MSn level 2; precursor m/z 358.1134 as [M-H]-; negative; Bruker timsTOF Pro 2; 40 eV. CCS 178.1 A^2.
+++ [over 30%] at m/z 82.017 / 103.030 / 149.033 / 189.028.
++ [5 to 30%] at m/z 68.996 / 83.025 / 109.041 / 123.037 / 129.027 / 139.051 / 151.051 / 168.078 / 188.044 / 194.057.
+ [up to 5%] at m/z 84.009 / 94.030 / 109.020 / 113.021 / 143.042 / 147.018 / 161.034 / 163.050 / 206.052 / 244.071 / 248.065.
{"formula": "C14H16F3N5O3", "groups": "amide, pyrazole, trifluoromethyl", "smiles": "C(F)(F)(F)c1nn(CC(=O)NC2COCC2Oc2cn[nH]c2)cc1C"}
